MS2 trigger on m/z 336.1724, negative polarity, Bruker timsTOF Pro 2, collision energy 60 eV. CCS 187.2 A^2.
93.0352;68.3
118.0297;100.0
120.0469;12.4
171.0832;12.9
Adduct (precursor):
[M-H]-
Give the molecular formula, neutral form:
C20H23N3O2
Structure, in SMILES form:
CC(NC(=O)NC1CC2(CCC2)Oc2ccccc21)c1cccnc1
